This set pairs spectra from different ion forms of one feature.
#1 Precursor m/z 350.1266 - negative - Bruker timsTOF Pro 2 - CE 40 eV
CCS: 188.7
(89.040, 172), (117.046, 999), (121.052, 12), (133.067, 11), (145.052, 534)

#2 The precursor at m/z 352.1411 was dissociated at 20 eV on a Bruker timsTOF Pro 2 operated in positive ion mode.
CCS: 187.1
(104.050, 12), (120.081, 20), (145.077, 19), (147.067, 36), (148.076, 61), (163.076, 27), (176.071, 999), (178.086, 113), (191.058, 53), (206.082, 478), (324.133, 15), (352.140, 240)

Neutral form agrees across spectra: 351.1339 from 350.1266 as [M-H]-; 351.1338 from 352.1411 as [M+H]+.
Formula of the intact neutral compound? C18H17N5O3. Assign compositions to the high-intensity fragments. from the [M+H]+ precursor, 206.082 C11H12NO3+; 178.086 C10H12NO2+; 176.071 C10H10NO2+; 148.076 C9H10NO+; 147.067 C7H7N4+. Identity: N-(6-methyl-1,3-dioxaindan-5-yl)-2-(5-phenyl-2H-1,2,3,4-tetrazol-2-yl)propanamide. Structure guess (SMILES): Cc1cc2c(cc1NC(=O)C(C)n1nnc(-c3ccccc3)n1)OCO2.
